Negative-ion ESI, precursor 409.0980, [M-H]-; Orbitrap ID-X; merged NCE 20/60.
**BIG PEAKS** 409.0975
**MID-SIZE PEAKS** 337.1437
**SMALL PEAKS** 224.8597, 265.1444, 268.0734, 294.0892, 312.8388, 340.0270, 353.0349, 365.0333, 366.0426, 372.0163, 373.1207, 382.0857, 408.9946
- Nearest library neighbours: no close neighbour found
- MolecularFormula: C22H20Cl2N4
- Propose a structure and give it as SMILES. Clc1ccc(Nc2nc3ccccc3c3nc(C4CCCCC4)[nH]c23)cc1Cl
